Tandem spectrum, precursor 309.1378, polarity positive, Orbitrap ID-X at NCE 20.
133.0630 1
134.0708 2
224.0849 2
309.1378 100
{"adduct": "[M+H]+", "neutral_mass": "308.1307", "formula": "C14H20N4O2S", "smiles": "CCCS(=O)(=O)N1CCN(c2nc3ccccc3[nH]2)CC1"}
